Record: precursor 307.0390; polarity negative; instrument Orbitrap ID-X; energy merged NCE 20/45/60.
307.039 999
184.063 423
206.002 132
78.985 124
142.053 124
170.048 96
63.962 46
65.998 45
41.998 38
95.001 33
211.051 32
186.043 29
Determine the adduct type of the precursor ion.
[M-H]-
Anyone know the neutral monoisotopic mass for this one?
308.0467
From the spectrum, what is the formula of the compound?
C13H12N2O5S
What's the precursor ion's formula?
C13H11N2O5S-
Annotated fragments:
170.048 C10H6N2O-; 142.053 C9H6N2-; 78.985 CH3O2S-; 63.962 O2S-; 41.998 CNO-
What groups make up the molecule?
ester; sulfone; methoxy; benzene ring; pyrimidine
Annotation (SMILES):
COC(=O)c1c(S(C)(=O)=O)[nH]c(-c2ccccc2)nc1=O
